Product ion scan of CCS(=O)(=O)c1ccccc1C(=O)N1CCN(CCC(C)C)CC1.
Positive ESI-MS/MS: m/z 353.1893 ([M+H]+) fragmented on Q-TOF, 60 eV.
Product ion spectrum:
**High (>30%)** 168.9965 [C7H5O3S+] 104.0265 [C7H4O+]
**Mid (5-30%)** 97.0114 [C5H5S+] 113.0067 [C5H5OS+] 141.0013 [C6H5O2S+] 151.9935 [C7H4O2S+] 121.0291 76.0312 [C6H4+] 170.9931 85.0111
**Low (<5%)** 120.0219 77.0389 [C6H5+] 125.0067 [C6H5OS+] 122.9909 [C6H3OS+]
Collision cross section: 180.3
